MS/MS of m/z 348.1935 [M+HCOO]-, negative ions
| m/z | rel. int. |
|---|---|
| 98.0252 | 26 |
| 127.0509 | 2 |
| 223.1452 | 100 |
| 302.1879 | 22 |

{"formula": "C17H25N3O2", "groups": "amide; lactam", "smiles": "O=C(NCc1ccc[nH]1)C1CC(=O)N(C2CCCCCC2)C1", "instrument": "Bruker timsTOF Pro 2", "collision_energy": "20/40/60 eV combined", "ccs": "186.9"}
